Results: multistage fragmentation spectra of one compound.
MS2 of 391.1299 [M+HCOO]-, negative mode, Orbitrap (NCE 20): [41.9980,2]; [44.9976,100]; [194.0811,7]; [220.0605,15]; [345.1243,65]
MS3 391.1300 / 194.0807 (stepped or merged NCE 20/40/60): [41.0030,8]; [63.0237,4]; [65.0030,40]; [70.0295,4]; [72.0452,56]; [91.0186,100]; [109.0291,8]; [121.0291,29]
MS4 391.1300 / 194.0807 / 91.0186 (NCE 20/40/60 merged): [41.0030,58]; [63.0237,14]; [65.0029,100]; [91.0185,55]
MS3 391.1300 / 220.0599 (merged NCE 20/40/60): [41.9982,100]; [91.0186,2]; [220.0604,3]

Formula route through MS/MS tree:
C19H20FN2O6-, minus C9H8FNO3 gives C10H12NO3-, minus C4H9NO2 gives C6H3O-
C19H20FN2O6-, minus C8H10FNO2 gives C11H10NO4-
FORMULA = C18H19FN2O4
SMILES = CC(O)(CNC(=O)NCc1ccc(F)cc1)c1ccc2c(c1)OCO2
